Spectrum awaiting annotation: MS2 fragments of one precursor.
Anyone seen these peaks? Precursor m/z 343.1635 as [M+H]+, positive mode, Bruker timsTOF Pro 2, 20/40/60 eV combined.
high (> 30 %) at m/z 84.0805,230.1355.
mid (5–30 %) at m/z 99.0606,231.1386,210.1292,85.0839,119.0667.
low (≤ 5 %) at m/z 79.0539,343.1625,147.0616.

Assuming [M+H]+, subtracting the adduct gives 343.1635 - 1.0073 = 342.1562 Da for the neutral.
Accurate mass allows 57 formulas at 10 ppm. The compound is C17H21F3N2O2 (+2.1 ppm, 7 rings plus double bonds).
Sub-formulas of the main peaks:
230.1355 C12H18F2NO+, loss of C5H4FNO
210.1292 C12H17FNO+, loss of C5H5F2NO
119.0667 C6H9F2+, loss of C11H13FN2O2
99.0606 C6H8F+, loss of C11H14F2N2O2
84.0805 C5H10N+, loss of C12H12F3NO2; tetrahydropyridinium (piperidine type)
Here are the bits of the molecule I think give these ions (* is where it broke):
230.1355 *C1CCCN(C(=O)C2CCCC(F)(F)C2)C1
119.0667 *C1CCCC(F)(F)C1
84.0805 *C1CCCN(*)C1
Our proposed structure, C1C(C(=O)N2CCCC(Oc3ncccc3F)C2)CCCC1(F)F, matches the formula C17H21F3N2O2.
